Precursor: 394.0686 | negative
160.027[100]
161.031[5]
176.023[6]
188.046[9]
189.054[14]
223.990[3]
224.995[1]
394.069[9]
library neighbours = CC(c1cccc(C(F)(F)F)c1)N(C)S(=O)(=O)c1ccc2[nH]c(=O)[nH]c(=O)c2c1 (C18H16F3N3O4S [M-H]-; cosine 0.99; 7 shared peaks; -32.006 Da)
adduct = [M-H]-
candidate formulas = C17H15F2N3O4S (+1.9 ppm), C14H22ClN3O4S2 (+4.7 ppm), C13H24Cl2FNO5S (+5.7 ppm); 180 CHNOPSFCl formulas within 10 ppm
formula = C17H15F2N3O4S
precursor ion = C17H14F2N3O4S-
smiles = CC(c1cc(F)ccc1F)N(C)S(=O)(=O)c1ccc2[nH]c(=O)[nH]c(=O)c2c1
instrument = Bruker timsTOF Pro 2
collision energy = 40 eV
ccs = 185.6
